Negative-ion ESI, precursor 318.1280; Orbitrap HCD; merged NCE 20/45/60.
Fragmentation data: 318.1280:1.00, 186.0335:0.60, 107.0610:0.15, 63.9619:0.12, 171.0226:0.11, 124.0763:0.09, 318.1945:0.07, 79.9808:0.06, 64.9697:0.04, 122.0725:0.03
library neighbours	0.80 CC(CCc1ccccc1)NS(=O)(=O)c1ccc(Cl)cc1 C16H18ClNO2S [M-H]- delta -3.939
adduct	[M-H]-
candidate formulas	C16H21N3O2S (-0.5 ppm), C14H23FNO4P (+1.3 ppm), C13H25ClF3NS (+1.4 ppm), C24H17N (-2.6 ppm), C9H24ClFN5O2P (+3.9 ppm); 23 CHNOPSFCl formulas within 5 ppm
formula	C16H21N3O2S
smiles	Cc1cc(S(=O)(=O)NC(C)CCc2ccccc2)cnc1N
